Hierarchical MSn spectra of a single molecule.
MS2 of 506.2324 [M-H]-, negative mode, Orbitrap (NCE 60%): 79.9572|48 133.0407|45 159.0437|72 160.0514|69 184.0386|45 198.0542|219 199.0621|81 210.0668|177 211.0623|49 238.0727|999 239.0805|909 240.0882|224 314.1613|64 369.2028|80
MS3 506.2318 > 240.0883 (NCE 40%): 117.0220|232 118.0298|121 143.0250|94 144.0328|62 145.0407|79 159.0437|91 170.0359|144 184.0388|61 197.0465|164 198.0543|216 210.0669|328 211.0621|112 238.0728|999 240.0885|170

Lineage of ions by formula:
C26H29FN7O3- -(C14H19FN2O2)-> C12H10N5O-
FORMULA	C26H30FN7O3
SMILES	c12ccc(OCCCN(CC)CCO)cc1ncnc2Nc1cc(CC(=O)Nc2cccc(F)c2)[nH]n1
NAME	barasertib-HQPA
